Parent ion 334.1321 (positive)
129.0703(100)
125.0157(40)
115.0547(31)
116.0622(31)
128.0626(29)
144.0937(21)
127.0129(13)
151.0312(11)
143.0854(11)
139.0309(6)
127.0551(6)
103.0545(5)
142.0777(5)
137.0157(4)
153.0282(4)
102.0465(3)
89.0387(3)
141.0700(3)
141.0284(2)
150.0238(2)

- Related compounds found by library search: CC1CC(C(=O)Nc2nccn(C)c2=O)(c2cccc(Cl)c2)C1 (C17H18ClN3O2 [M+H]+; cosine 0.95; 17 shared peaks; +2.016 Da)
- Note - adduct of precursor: [M+H]+
- Formula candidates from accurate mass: C17H20ClN3O2 (+1.3 ppm), C9H24ClN5O4S (+3.2 ppm), C9H18F3N5O5 (-3.5 ppm), C11H22ClF2N3O4 (-5.6 ppm); 58 CHNOPSFCl formulas within 10 ppm
- What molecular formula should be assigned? C17H20ClN3O2
- Assign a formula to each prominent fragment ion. 151.0312 C9H8Cl+; 144.0937 C11H12+; 143.0854 C11H11+; 129.0703 C10H9+; 128.0626 C10H8+; 125.0157 C7H6Cl+; 116.0622 C9H8+; 115.0547 C9H7+
- What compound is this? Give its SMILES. Clc1cccc(C2(C(=O)NCCc3nc(C)no3)CC(C)C2)c1
- Instrument: Bruker timsTOF Pro 2
- Which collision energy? 60 eV
- CCS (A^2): 179.5
